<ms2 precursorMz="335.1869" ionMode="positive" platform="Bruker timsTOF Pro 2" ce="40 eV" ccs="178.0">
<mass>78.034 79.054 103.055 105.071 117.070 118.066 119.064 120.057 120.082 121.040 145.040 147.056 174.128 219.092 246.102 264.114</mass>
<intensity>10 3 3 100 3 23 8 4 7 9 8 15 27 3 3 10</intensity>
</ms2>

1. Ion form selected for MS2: [M+H]+
2. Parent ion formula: C20H23N4O+
3. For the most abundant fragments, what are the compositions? 174.128 C12H16N+, 118.066 C8H8N+, 105.071 C8H9+
4. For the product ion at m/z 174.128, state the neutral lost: C8H7N3O
5. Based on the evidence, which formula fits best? C20H22N4O
6. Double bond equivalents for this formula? 12
7. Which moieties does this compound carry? tertiary amine; aniline nitrogen; benzene ring; pyridine; pyrrolidine; pyrimidine
8. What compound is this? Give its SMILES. O=c1cc(NCc2ccccc2CN2CCCC2)nc2ccccn12
